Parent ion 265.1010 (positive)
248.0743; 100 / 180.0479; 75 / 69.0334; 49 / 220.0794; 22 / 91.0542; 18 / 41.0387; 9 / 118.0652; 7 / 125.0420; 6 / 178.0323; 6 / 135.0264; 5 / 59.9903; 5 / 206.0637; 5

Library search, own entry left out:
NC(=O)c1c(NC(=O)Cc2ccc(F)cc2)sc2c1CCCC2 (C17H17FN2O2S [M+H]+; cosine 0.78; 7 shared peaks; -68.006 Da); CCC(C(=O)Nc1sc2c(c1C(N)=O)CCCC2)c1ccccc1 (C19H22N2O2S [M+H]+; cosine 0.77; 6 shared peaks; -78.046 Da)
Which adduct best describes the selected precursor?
[M+H]+
What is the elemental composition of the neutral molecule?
C13H16N2O2S
Interpreted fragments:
248.0743 C13H14NO2S+, 220.0794 C12H14NOS+, 206.0637 C11H12NOS+, 180.0479 C9H10NOS+, 178.0323 C9H8NOS+, 135.0264 C8H7S+, 69.0334 C4H5O+, 41.0387 C3H5+
Mass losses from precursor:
H3N (ammonia) to 248.0743; CH3NO (formamide (or NH3 + CO)) to 220.0794
Propose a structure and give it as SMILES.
NC(=O)c1c(NC(=O)C2CC2)sc2c1CCCC2
Instrument:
Orbitrap ID-X, MSn scans merged into one pseudo-MS2
Which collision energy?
stepped or merged NCE 15/20/40/60
